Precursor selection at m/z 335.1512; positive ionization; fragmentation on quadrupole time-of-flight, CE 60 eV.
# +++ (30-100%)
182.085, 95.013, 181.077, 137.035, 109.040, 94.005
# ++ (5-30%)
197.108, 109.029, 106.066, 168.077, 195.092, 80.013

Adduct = [M+H]+
Formula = C19H18N4O2
Smiles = CN(c1ccccc1)c1ccccc1NC(=O)c1ccc(=O)n(C)n1
